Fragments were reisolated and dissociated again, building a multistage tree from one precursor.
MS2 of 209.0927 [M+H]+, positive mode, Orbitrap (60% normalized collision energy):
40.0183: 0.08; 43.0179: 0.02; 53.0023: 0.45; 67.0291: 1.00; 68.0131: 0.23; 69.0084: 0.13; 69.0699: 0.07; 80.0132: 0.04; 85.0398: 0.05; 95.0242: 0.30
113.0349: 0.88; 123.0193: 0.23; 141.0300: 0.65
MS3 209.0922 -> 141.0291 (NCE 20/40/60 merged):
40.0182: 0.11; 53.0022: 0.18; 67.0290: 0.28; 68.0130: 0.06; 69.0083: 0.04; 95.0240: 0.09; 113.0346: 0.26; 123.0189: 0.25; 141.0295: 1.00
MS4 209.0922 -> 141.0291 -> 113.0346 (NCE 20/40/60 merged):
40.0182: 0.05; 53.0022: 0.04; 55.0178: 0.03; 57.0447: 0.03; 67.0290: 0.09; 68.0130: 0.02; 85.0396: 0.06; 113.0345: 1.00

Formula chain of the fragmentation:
C10H13N2O3+ -(C5H8)-> C5H5N2O3+ -(CO)-> C4H5N2O2+
{"formula": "C10H12N2O3", "smiles": "c1(OC2CCCC2)ccc(C(=O)O)nn1", "name": "6-(Cyclopentyloxy)pyridazine-3-carboxylic acid"}
